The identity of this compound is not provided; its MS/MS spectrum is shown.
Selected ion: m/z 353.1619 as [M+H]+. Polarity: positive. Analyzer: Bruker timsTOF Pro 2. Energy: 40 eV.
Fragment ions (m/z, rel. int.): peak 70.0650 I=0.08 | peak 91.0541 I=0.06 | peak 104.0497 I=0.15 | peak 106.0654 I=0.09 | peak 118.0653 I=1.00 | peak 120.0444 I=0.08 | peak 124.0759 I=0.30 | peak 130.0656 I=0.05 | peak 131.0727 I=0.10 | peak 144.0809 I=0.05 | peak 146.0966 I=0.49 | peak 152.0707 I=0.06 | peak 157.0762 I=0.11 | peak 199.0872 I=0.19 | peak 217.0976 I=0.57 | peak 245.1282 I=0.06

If [M+H]+ is correct, the neutral compound is 353.1619 - 1.0073 = 352.1546 Da.
Of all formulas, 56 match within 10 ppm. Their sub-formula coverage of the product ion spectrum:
C16H21FN4O4 -0.2 ppm, 100%
C12H20N10OS +1.1 ppm, 100%
C17H25N2O4P -1.6 ppm, 100%
C19H20N4O3 +3.1 ppm, 100%
Fragment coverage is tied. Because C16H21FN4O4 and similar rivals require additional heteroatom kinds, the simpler C19H20N4O3 is chosen (+3.1 ppm; RDBE 12).
Peak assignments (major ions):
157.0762 C10H9N2+, loss of C9H12N2O3
146.0966 C10H12N+, loss of C9H9N3O3
131.0727 C9H9N+, loss of C10H12N3O3
124.0759 C7H10NO+, loss of C12H11N3O2
120.0444 C7H6NO+, loss of C12H15N3O2
118.0653 C8H8N+, loss of C11H13N3O3
106.0654 C7H8N+, loss of C12H13N3O3
104.0497 C7H6N+, loss of C12H15N3O3
70.0650 C4H8N+, loss of C15H13N3O3; pyrrolinium (proline/pyrrolidine immonium)
Give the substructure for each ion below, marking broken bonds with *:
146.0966 *CCC(C*)Nc1ccccc1
124.0759 *CCC(=O)N1CCC(*)C1
106.0654 *C(*)Nc1ccccc1
104.0497 *C(*)Nc1ccccc1
Hence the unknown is O=C(CCc1nc(-c2ccco2)no1)N1CCC(Nc2ccccc2)C1, corresponding to C19H20N4O3.
